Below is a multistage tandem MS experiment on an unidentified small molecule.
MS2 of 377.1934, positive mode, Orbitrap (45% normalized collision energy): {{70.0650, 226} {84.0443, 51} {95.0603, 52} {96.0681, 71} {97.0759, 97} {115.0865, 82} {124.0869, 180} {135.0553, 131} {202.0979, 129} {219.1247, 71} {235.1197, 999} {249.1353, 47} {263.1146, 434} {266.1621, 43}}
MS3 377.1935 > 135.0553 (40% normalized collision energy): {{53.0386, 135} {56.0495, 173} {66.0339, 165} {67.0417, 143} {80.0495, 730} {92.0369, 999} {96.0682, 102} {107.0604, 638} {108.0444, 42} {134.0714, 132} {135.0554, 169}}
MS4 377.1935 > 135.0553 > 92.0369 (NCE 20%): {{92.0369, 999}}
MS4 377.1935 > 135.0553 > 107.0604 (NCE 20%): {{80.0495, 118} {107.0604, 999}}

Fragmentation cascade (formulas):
C17H25N6O4+ -(C10H18N4O3)-> C7H7N2O+ -(C2H3O)-> C5H4N2+
C17H25N6O4+ -(C10H18N4O3)-> C7H7N2O+ -(CO)-> C6H7N2+
Adduct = [M+H]+
Formula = C17H24N6O4
Smiles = Cn1cncc1CC(NC(=O)C1CCC(=O)N1)C(=O)N1CCCC1C(N)=O
